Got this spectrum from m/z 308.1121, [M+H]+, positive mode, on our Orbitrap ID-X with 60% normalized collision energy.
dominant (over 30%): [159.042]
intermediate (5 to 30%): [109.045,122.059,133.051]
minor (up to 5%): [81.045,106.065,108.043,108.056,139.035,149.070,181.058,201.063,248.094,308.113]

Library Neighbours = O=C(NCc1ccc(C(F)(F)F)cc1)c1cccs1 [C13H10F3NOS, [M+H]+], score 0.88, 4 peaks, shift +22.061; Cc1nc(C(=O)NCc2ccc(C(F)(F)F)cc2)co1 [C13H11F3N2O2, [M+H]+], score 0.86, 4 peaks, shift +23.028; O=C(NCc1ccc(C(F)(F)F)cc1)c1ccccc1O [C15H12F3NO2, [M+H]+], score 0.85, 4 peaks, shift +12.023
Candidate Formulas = C9H18FN7S2 (-0.3 ppm), C14H12F3N5 (+1.1 ppm), C10H17F4NO5 (+1.8 ppm), C11H13F4N5O (-2.6 ppm); 16 CHNOPSFCl formulas within 5 ppm
Formula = C14H12F3N5
Precursor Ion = C14H13F3N5+
Fragments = 159.042 C8H6F3+, 149.070 C6H7N5+, 139.035 C8H5F2+, 133.051 C6H5N4+, 109.045 C7H6F+
Rdbe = 10
Smiles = Cc1cc(NCc2ccc(C(F)(F)F)cc2)n2ncnc2n1
